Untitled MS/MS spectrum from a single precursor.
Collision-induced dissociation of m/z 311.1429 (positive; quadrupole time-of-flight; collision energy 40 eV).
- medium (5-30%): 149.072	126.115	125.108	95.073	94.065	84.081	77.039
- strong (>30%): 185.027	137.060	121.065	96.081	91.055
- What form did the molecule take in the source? [M+H]+
- Which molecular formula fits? C15H22N2O3S
- Which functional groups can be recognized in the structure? methoxy, secondary amine, sulfonamide, benzene ring, piperidine, pyrrolidine
- SMILES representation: COc1ccc(S(=O)(=O)N2CCCC3CNCC32)cc1C
